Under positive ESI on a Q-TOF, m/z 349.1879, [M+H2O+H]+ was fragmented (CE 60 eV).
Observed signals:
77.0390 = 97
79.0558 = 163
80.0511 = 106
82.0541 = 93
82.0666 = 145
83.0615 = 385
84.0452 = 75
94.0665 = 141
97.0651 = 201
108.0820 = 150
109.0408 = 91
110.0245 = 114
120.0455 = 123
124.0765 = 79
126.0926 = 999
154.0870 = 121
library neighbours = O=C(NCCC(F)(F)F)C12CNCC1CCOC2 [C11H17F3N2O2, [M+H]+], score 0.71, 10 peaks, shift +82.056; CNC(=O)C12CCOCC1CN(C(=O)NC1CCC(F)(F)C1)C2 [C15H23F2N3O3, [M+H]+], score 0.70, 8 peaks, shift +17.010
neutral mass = 330.1692
formula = C17H22N4O3
precursor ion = C17H25N4O4+
smiles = C1CCC(O)C(=O)N(CC(=O)NCc2cn3c(C)cccc3n2)C1
name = 2-(3-hydroxy-2-oxoazepan-1-yl)-N-({5-methylimidazo[1,2-a]pyridin-2-yl}methyl)acetamide
